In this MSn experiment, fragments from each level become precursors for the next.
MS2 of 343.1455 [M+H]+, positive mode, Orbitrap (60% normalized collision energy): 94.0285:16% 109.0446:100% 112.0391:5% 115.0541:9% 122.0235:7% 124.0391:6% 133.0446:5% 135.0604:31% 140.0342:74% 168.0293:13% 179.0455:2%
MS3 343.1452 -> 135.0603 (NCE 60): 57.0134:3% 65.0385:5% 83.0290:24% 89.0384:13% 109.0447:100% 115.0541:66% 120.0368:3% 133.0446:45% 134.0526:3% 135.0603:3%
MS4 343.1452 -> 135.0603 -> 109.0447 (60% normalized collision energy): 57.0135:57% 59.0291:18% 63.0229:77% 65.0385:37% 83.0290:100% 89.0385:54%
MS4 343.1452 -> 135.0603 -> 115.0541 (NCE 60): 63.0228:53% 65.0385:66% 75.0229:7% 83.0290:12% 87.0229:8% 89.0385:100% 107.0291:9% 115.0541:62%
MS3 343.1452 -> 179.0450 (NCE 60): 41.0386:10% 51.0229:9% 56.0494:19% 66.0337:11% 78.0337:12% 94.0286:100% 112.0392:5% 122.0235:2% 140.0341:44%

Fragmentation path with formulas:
C19H20FN2O3+ -(C10H12N2O3)-> C9H8F+ -(C2H2)-> C7H6F+
C19H20FN2O3+ -(C10H12N2O3)-> C9H8F+ -(FH)-> C9H7+
C19H20FN2O3+ -(C11H13F)-> C8H7N2O3+
Formula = C19H19FN2O3
Smiles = C1CCN(C(=O)c2cccc(C(=O)O)n2)C(Cc2ccc(F)cc2)C1
